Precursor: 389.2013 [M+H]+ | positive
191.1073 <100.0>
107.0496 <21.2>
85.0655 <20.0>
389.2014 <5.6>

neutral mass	388.1933
candidate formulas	C20H28N4O2S (+1.9 ppm), C18H30FN2O4P (+3.4 ppm), C11H28N6O9 (+5.8 ppm); 85 CHNOPSFCl formulas within 10 ppm
formula	C20H28N4O2S
precursor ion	C20H29N4O2S+
fragments	191.1073 C12H15O2+, 107.0496 C7H7O+, 85.0655 C5H9O+
smiles	CCc1nsc(N2CCN(Cc3ccc(OCC4CCCO4)cc3)CC2)n1
instrument	Bruker timsTOF Pro 2
collision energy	20 eV
ccs	206.6
